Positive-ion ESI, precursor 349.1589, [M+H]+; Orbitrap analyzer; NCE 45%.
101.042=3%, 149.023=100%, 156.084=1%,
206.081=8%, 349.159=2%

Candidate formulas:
C13H27F2O6P (+0.8 ppm), C13H19F3N6O2 (-1.5 ppm), C9H26FN6O3PS (+2.2 ppm), C18H24N2O3S (+2.5 ppm), C16H26FO5P (+4.1 ppm); 34 CHNOPSFCl formulas within 5 ppm
What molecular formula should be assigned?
C18H24N2O3S
MS2 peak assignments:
206.081 C11H12NO3+; 149.023 C8H5O3+; 101.042 C5H9S+
Anyone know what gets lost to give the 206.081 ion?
C7H13NS
Report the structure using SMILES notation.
O=C(c1ccc2c(c1)OCO2)N1CCCN(C2CCSCC2)CC1
